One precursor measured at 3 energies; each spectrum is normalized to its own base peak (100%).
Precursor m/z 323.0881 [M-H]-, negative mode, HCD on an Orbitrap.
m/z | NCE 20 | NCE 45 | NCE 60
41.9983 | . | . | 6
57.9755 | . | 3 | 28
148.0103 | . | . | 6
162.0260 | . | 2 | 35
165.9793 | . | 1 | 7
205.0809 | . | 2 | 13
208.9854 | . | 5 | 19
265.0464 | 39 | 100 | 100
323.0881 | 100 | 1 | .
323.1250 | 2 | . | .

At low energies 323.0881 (C15H19N2O2S2-) dominates the spectrum; 265.0464 (C12H13N2OS2-) does so at high energies.
{"fragments": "265.0464 C12H13N2OS2-; 208.9854 C8H5N2OS2-", "formula": "C15H20N2O2S2", "smiles": "CC(C)Cn1c(=S)[nH]c2sc3c(c2c1=O)CC(C)(C)OC3"}
